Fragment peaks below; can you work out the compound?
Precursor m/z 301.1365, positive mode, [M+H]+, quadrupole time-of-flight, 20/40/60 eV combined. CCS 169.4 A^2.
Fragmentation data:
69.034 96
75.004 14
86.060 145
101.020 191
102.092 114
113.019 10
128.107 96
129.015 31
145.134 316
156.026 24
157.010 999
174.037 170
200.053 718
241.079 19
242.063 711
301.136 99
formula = C14H18F2N2O3
name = 3-[(2,4-difluoro-6-hydroxyphenyl)formamido]-N-(propan-2-yl)butanamide
smiles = N(C(=O)CC(C)NC(=O)c1c(O)cc(F)cc1F)C(C)C
